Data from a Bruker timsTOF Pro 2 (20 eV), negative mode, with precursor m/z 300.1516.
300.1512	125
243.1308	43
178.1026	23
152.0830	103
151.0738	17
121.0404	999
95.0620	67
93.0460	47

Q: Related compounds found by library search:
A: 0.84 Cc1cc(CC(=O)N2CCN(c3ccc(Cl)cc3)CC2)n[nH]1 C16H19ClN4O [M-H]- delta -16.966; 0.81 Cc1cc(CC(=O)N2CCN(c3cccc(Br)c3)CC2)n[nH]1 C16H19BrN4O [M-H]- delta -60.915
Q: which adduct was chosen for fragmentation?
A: [M-H]-
Q: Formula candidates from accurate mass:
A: C17H20FN3O (-0.5 ppm), C10H17F2N9 (+4.6 ppm), C7H21F2N9S (-6.6 ppm); 21 CHNOPSFCl formulas within 10 ppm
Q: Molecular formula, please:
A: C17H20FN3O
Q: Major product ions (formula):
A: 152.0830 C7H10N3O-; 121.0404 C6H5N2O-; 95.0620 C5H7N2-
Q: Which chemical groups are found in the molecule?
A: amide, benzene ring, pyrazole, aryl fluoride
Q: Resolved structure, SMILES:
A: C1CC1C(c1ccc(F)cc1)N(C)C(=O)Cc1cc(C)[nH]n1
